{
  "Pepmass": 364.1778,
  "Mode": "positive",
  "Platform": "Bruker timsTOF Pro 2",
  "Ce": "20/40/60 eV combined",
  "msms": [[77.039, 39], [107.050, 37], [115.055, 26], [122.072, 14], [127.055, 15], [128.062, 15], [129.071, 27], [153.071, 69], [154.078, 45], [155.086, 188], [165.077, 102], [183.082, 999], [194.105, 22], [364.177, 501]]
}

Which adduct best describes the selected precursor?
[M+H]+
Formula:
C20H21N5O2
Propose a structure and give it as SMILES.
O=C(NCc1ccc(Oc2ccccc2)cc1)NC1CCc2ncnn2C1
Molecule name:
1-[(4-phenoxyphenyl)methyl]-3-{5H,6H,7H,8H-[1,2,4]triazolo[1,5-a]pyridin-6-yl}urea
